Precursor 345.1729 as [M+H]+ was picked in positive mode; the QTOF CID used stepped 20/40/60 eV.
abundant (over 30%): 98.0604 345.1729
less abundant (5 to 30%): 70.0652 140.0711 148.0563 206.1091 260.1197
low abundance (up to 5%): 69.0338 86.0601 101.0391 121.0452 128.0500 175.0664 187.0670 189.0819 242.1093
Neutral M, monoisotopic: 344.1649
Which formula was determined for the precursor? C18H22FN4O2+
Interpreted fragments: 260.1197 C14H15FN3O+, 148.0563 C9H7FN+, 98.0604 C5H8NO+
Formula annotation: C18H21FN4O2
Rings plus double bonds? 10
Substructures: amide, lactam, benzene ring, imidazole, aryl fluoride
Inferred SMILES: Cc1nccn1-c1ccc(F)cc1CNC(=O)CCN1CCCC1=O
